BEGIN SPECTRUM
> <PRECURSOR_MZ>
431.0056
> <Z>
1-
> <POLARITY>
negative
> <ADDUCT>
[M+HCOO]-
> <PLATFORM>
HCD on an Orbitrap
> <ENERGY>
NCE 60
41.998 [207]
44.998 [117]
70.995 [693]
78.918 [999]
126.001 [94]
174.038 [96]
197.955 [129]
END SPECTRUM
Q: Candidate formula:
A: C18H15BrN2OS
Q: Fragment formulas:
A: 197.955 C7H5BrNO-, 78.918 Br-, 41.998 CNO-
Q: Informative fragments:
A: 78.918 = bromide, 41.998 = cyanate
Q: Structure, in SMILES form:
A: Cc1nc(-c2ccccc2)sc1CNC(=O)c1cccc(Br)c1
